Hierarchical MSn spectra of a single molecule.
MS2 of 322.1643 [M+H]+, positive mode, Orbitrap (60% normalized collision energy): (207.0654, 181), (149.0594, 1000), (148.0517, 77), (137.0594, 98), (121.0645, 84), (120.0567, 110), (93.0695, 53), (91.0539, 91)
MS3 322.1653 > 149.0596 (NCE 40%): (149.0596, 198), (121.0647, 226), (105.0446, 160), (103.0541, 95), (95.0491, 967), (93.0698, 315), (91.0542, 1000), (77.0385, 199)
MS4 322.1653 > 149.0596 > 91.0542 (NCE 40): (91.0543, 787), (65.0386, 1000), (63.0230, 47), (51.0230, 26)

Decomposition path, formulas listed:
C17H24NO5+ -(C8H15NO3)-> C9H9O2+ -(C2H2O2)-> C7H7+
formula	C17H23NO5
smiles	Cc1cc(C(=O)NC(C)C2CCCO2)cc(C)c1OCC(=O)O
